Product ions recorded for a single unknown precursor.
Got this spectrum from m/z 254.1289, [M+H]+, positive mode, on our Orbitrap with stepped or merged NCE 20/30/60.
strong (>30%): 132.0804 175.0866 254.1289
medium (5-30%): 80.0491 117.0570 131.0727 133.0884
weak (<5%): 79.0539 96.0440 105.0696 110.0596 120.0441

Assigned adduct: [M+H]+. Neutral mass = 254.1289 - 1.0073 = 253.1216 Da.
Exam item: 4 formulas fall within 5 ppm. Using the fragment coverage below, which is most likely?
C15H15N3O +0.4 ppm, 100%
C7H17ClFN7 -0.7 ppm, 90%
C12H16FN3O2 -4.1 ppm, 100%
Tie-break: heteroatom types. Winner C15H15N3O (+0.4 ppm, RDBE 10); runner-up C12H16FN3O2 needs more element kinds.
The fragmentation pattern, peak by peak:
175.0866 C10H11N2O+, loss of C5H5N
133.0884 C9H11N+, loss of C6H5N2O
132.0804 C9H10N+, loss of C6H6N2O
131.0727 C9H9N+, loss of C6H7N2O
117.0570 C8H7N+, loss of C7H9N2O
80.0491 C5H6N+, loss of C10H10N2O
So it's O=C(NCc1ccc(C2CC2)nc1)c1ccccn1, which fits C15H15N3O.
